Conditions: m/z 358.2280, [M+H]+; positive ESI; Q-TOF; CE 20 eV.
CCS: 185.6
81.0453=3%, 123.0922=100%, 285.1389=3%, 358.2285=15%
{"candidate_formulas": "C11H26F3N9O (-1.4 ppm), C16H31N5O2S (+2.5 ppm), C13H29F2N5O4 (+5.5 ppm), C18H29F2N3O2 (-5.8 ppm), C14H30F3N5S (+9.3 ppm); 26 CHNOPSFCl formulas within 10 ppm", "formula": "C16H31N5O2S", "precursor_ion": "C16H32N5O2S+", "smiles": "C(c1cnn(CCC)c1)N1CCCN(S(=O)(=O)N(C)C(C)C)CC1"}
